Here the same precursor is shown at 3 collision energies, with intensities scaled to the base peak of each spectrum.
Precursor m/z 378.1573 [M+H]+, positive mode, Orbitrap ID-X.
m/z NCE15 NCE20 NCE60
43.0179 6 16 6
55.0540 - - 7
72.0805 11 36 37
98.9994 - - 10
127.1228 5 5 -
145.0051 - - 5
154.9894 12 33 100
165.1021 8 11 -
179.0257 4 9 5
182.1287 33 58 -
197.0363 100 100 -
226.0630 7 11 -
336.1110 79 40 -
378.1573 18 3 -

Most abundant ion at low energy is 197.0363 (C10H10ClO2+); at high energy it is 154.9894 (C7H4ClO2+).
Fragments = 336.1110 C16H19ClN3O3+; 226.0630 C11H13ClNO2+; 197.0363 C10H10ClO2+; 182.1287 C9H16N3O+; 165.1021 C9H13N2O+; 154.9894 C7H4ClO2+; 98.9994 C5H4Cl+; 72.0805 C4H10N+
Formula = C19H24ClN3O3
Smiles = c1(C(=O)NC(c2nc(C3CC3)no2)C(C)C)cc(Cl)ccc1OC(C)C
